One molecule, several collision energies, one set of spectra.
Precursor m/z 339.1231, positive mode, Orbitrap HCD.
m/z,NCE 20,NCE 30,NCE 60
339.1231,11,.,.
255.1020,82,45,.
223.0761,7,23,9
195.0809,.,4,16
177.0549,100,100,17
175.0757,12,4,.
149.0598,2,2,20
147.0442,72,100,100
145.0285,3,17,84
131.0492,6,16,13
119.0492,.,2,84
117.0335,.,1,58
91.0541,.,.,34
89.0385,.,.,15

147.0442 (C9H7O2+) becomes the base peak at high energy, while 177.0549 (C10H9O3+) holds that role at low energy.
Adduct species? [M+H]+
Neutral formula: C20H18O5
Class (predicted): Diarylheptanoids / Linear diarylheptanoids
Biosynthetic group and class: Shikimates and Phenylpropanoids > Diarylheptanoids
Compound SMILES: C(=CC(=O)CC(=O)C=Cc1ccc(O)c(OC)c1)c1ccc(O)cc1
Assigned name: Demethoxycurcumin
Which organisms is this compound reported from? Curcuma longa, Etlingera elatior and others
